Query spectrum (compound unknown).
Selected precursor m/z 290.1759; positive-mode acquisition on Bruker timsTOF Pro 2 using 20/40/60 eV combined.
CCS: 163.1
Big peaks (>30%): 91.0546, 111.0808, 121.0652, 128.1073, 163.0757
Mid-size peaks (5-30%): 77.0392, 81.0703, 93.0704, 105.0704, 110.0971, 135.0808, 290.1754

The [M+H]+ assignment implies a neutral mass of 290.1759 - 1.0073 = 289.1686 Da.
Exam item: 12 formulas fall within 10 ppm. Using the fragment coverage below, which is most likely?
C10H23N7OS +0.5 ppm, 90%
C17H23NO3 +2.9 ppm, 97%
C11H24N5O2P +6.4 ppm, 92%
C10H20FN7O2 +8.2 ppm, 90%
C12H21F2N5O -9.7 ppm, 90%
Top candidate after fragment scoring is C17H23NO3 at +2.9 ppm with RDBE 7.
With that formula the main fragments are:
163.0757 C10H11O2+, loss of C7H13NO
135.0808 C9H11O+, loss of C8H13NO2
128.1073 C7H14NO+, loss of C10H10O2
121.0652 C8H9O+, loss of C9H15NO2
111.0808 C7H11O+, loss of C10H13NO2
105.0704 C8H9+, loss of C9H15NO3
93.0704 C7H9+, loss of C10H15NO3
91.0546 C7H7+, loss of C10H17NO3; benzyl/tropylium
77.0392 C6H5+, loss of C11H19NO3; phenyl
Structural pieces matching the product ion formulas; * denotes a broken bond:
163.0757 *C(=O)CCc1ccccc1OC
135.0808 *CCc1ccccc1OC
128.1073 *NC1CC12CCOCC2
121.0652 *Cc1ccccc1OC
What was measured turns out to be COc1ccccc1CCC(=O)NC1CC12CCOCC2, i.e. C17H23NO3.
